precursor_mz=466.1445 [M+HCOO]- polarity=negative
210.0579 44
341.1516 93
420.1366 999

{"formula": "C23H23N3O3S", "precursor_ion": "C24H24N3O5S-", "smiles": "CS(=O)(=O)N1CCCc2cc(C(=O)Nc3ccc(Cc4ccncc4)cc3)ccc21", "name": "1-(methylsulfonyl)-N-[4-(pyridin-4-ylmethyl)phenyl]-1,2,3,4-tetrahydroquinoline-6-carboxamide", "instrument": "Orbitrap ID-X", "collision_energy": "NCE 20"}
